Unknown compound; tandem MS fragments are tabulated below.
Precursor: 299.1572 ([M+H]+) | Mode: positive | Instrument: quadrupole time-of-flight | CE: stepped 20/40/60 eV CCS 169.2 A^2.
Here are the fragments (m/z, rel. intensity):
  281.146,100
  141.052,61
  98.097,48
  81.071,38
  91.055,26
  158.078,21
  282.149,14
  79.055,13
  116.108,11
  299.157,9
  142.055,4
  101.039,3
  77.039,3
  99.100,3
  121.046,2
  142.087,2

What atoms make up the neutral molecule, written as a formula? C15H20F2N2O2. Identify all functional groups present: alcohol, urea, benzene ring. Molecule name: 1-{[4-(difluoromethyl)phenyl]methyl}-3-[(3-hydroxycyclopentyl)methyl]urea. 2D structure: O=C(NCc1ccc(C(F)F)cc1)NCC1CCC(O)C1.
